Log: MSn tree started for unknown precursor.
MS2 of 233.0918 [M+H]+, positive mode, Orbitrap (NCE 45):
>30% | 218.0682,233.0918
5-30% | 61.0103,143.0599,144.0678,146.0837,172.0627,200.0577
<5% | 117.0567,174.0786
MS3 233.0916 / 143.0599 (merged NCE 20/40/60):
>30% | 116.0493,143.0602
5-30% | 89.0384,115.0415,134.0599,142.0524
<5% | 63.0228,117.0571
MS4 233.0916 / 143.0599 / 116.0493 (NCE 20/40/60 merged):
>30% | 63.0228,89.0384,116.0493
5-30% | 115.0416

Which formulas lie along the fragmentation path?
C12H13N2O3+, minus C3H6O3 gives C9H7N2+, minus CHN gives C8H6N+
FORMULA: C12H12N2O3
CLASS: Carboxylic acids and derivatives
SMILES: c1(C(=O)O)ccc2c(c1)NC(=O)C1CCCN21
